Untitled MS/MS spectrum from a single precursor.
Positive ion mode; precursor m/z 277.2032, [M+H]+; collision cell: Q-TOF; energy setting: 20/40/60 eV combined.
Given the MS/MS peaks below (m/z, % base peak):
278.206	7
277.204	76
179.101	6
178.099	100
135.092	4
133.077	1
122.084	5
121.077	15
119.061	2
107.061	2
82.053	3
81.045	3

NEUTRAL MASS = 276.1950
FORMULA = C15H24N4O
RDBE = 6
GROUPS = urea, pyrrolidine, imidazole
SMILES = CC1(C)CCCN1C(=O)NCC1CCc2nccn2C1
NAME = N-({5H,6H,7H,8H-imidazo[1,2-a]pyridin-6-yl}methyl)-2,2-dimethylpyrrolidine-1-carboxamide
